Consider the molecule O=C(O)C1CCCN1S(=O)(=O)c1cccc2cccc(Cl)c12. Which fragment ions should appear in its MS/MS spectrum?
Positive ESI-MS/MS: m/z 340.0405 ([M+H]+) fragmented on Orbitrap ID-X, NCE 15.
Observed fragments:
340.0406|22, 294.0352|100, 224.9774|29, 189.0217|4, 179.0261|2, 150.0222|2, 70.0651|17
